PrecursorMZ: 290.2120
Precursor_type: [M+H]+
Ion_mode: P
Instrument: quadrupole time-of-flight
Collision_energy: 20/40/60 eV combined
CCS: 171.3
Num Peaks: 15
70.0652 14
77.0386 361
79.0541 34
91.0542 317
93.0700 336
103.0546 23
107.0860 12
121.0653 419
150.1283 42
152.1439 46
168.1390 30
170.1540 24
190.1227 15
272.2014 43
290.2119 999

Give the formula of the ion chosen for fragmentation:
C18H28NO2+
Any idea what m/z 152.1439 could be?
C10H18N+
Diagnostic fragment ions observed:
91.0542 = benzyl/tropylium, 77.0386 = phenyl
What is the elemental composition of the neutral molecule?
C18H27NO2
double_bond_equivalents:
6
Groups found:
alcohol; tertiary amine; benzene ring; pyrrolidine
In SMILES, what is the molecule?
OCc1ccc(CN2CCCC2C2CCCCC2O)cc1
